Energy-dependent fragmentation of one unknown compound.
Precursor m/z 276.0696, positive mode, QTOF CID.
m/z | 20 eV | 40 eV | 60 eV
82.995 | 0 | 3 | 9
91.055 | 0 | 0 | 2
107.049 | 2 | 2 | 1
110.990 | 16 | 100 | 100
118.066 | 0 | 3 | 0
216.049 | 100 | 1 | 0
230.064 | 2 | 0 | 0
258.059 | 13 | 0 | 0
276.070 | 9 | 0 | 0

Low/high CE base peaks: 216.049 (C12H10NOS+) / 110.990 (C5H3OS+).
Precursor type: [M+H]+. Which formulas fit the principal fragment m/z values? 258.059 C14H12NO2S+; 216.049 C12H10NOS+; 110.990 C5H3OS+. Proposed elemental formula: C14H13NO3S. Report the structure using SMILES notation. O=C(O)CCc1ccc(NC(=O)c2cccs2)cc1.
